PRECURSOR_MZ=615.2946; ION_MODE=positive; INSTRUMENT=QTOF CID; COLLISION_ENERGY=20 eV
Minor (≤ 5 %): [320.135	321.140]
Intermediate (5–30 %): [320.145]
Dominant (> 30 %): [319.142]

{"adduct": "[2M+Na]+", "formula": "C18H20N2O2"}
